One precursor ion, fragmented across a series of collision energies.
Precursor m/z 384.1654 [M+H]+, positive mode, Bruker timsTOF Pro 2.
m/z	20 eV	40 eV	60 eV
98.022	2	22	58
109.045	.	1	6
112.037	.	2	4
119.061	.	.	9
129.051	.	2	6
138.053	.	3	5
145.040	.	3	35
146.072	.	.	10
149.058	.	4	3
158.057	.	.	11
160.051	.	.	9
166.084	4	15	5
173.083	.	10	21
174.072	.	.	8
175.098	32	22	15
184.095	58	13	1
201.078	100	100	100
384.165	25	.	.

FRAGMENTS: 184.095 C7H13F3NO+; 175.098 C9H11N4+; 166.084 C7H11F3N+; 146.072 C8H8N3+; 98.022 C2H3F3N+
FORMULA: C17H20F3N5O2
SMILES: Cn1cnc(-c2ccc(NC(=O)NC(CC3CCCO3)C(F)(F)F)cc2)n1
NAME: 1-[4-(1-methyl-1H-1,2,4-triazol-3-yl)phenyl]-3-[1,1,1-trifluoro-3-(oxolan-2-yl)propan-2-yl]urea
